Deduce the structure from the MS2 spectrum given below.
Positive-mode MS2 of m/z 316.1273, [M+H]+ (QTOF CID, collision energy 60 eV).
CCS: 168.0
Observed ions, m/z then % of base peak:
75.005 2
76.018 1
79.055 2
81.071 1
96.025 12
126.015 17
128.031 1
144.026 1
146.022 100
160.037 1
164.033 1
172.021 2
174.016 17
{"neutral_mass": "315.1195", "precursor_ion": "C14H17F3N3O2+", "formula": "C14H16F3N3O2", "smiles": "FC(F)(F)c1ccc(C(=O)N2CC(C(N)=O)CCC2C)cn1"}
